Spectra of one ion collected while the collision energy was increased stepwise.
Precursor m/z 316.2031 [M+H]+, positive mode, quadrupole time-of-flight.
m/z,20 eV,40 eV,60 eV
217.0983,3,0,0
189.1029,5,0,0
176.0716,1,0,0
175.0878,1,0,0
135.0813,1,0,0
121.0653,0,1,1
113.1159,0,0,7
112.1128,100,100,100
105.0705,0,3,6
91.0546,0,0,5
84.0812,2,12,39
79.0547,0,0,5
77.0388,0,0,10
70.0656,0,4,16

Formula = C18H25N3O2
Smiles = CCCN(Cc1nc(COc2cc(C)cc(C)c2)no1)C1CC1
